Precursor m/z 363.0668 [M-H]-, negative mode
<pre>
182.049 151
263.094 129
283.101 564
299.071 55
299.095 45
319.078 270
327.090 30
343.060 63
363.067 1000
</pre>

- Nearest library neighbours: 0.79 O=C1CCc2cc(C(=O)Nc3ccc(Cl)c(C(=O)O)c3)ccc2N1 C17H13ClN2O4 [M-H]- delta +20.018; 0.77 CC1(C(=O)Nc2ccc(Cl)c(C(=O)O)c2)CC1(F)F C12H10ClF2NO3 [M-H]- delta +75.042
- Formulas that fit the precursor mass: C13H17FN2O7S (+0.1 ppm), C16H14ClFN4O3 (+0.6 ppm), C16H17Cl2F3N2 (+5.5 ppm), C14H21ClF4S2 (+8.6 ppm), C10H12F3N8O2P (-8.8 ppm); 145 CHNOPSFCl formulas within 10 ppm
- MolecularFormula: C16H14ClFN4O3
- Key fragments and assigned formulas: 319.078 C15H13ClFN4O-, 283.101 C15H12FN4O-, 182.049 C8H9ClN3-
- From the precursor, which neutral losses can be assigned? CO2 (carbon dioxide) to 319.078
- 2D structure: O=C(O)c1ccc(F)c(NC(=O)c2nc(N3CCCC3)ncc2Cl)c1
- Instrument: Bruker timsTOF Pro 2
- CE: 20 eV
- Collision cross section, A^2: 251.2
